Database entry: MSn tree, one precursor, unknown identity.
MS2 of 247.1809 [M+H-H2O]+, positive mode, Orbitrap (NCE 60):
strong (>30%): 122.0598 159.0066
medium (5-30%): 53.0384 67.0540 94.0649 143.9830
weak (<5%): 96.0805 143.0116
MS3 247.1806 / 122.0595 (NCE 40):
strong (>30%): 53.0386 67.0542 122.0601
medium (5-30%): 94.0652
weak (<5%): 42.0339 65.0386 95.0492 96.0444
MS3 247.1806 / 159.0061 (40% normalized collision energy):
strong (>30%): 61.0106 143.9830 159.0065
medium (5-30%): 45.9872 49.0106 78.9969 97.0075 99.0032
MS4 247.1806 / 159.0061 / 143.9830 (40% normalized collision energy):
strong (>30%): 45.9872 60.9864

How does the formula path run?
C15H23N2O+, minus C8H15N gives C7H8NO+
{"formula": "C15H24N2O2", "smiles": "Cc1ccc(C(=O)NCC2(O)CCCCCC2)n1C"}
